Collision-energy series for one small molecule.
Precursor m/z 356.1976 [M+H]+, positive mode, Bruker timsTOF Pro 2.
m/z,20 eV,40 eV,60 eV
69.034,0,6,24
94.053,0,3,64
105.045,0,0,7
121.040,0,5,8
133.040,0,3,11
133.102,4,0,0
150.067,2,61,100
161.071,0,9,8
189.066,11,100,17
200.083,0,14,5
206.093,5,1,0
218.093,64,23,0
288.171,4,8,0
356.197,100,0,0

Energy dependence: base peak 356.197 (C20H26N3O3+) at low CE -> 150.067 (C7H8N3O+) at high CE.
FRAGMENTS	218.093 C11H12N3O2+; 200.083 C11H10N3O+; 189.066 C10H9N2O2+; 150.067 C7H8N3O+; 133.040 C7H5N2O+; 94.053 C5H6N2+; 69.034 C4H5O+
FORMULA	C20H25N3O3
SMILES	C1COCCC12CN(C(=O)c1ccnc(NC(=O)C3CC3)c1)C2C1CC1
NAME	N-(4-{1-cyclopropyl-7-oxa-2-azaspiro[3.5]nonane-2-carbonyl}pyridin-2-yl)cyclopropanecarboxamide
